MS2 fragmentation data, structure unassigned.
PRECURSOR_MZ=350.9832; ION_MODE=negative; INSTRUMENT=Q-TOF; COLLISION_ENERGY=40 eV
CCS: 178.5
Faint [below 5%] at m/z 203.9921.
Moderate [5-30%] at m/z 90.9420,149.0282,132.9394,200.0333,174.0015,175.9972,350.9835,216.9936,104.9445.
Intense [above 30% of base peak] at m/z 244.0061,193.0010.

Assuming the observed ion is [M-H]-, M is 350.9832 + 1.0073 = 351.9905 Da.
Taking C12H8ClF3N2O3S from the 145 candidates at 10 ppm (+2.4 ppm error, RDBE 8).
Annotated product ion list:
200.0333 C9H5F3NO-, loss of C3H2ClNO2S
132.9394 C3ClNOS-, loss of C9H7F3NO2
104.9445 C2ClNS-, loss of C10H7F3NO3
Pretty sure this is 4-chloro-N-{[4-(difluoromethoxy)-3-fluorophenyl]methyl}-3-hydroxy-1,2-thiazole-5-carboxamide, C12H8ClF3N2O3S, SMILES O=C(NCc1ccc(OC(F)F)c(F)c1)c1snc(O)c1Cl.
